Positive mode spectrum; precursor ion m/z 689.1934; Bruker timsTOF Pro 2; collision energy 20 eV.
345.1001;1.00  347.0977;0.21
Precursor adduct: [2M+H]+
Which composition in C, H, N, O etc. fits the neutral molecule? C18H17ClN2O3
